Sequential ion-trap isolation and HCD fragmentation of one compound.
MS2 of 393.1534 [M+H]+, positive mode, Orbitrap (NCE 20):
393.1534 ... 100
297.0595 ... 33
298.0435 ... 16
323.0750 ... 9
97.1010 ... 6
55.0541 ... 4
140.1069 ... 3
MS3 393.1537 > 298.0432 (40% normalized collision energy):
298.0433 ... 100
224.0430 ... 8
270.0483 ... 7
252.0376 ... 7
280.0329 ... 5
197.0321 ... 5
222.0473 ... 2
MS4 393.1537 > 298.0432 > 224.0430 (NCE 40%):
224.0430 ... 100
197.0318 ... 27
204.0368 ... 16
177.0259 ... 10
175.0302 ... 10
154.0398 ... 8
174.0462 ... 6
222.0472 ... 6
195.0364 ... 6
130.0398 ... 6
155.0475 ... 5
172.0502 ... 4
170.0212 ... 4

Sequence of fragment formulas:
C19H20F3N4O2+ -(C4H14FN)-> C15H6F2N3O2+
Formula	C19H19F3N4O2
Smiles	CC1CCCC(C)N1C(=O)c1cc2nc(-c3ccco3)cc(C(F)(F)F)n2n1
